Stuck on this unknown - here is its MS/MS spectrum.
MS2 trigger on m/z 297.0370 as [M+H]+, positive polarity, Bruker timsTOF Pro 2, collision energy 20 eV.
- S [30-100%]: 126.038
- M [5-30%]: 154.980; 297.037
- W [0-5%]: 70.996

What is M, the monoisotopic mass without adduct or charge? 296.0289
Q: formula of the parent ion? C12H13N2O3S2+
Fragment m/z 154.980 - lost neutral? C6H10N2S
What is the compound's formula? C12H12N2O3S2
RDBE: 8
Suggested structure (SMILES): CCc1nc(CNC(=O)c2ccc(C(=O)O)s2)cs1
